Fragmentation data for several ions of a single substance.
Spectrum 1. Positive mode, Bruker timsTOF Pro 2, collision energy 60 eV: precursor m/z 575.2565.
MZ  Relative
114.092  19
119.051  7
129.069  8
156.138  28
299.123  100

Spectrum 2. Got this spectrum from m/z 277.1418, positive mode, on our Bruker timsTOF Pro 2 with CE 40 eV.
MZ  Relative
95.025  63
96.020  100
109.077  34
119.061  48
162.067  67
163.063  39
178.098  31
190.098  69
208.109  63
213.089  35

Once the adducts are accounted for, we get 276.1336 from 575.2565 as [2M+Na]+; 276.1345 from 277.1418 as [M+H]+.
Anyone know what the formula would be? C12H16N6O2. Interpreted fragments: from the [2M+Na]+ precursor, 299.123 C12H16N6NaO2+. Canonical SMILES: CCn1nccc1C1OCCC1NC(=O)c1nc[nH]n1.
